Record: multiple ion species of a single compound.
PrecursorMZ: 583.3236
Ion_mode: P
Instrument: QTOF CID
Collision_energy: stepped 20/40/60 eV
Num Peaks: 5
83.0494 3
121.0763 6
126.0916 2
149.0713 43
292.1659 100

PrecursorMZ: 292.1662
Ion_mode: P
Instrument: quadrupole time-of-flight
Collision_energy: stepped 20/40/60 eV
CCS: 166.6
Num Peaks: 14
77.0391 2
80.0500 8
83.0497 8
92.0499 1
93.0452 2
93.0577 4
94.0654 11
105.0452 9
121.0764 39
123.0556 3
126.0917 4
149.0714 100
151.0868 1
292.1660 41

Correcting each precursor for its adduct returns 291.1582 from 583.3236 as [2M+H]+; 291.1589 from 292.1662 as [M+H]+.
What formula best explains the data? C15H21N3O3. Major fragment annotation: from the [2M+H]+ precursor, 292.1659 C15H22N3O3+; 149.0713 C8H9N2O+; 121.0763 C7H9N2+. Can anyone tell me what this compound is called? 9-(5-cyclopropyl-1-methyl-1H-pyrazole-4-carbonyl)-2,6-dioxa-9-azaspiro[4.5]decane. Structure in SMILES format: Cn1ncc(C(=O)N2CCOC3(CCOC3)C2)c1C1CC1.
